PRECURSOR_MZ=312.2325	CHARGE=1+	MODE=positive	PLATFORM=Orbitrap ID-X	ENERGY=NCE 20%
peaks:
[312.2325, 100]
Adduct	[M+H]+
Neutral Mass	311.2249
Formula	C21H29NO
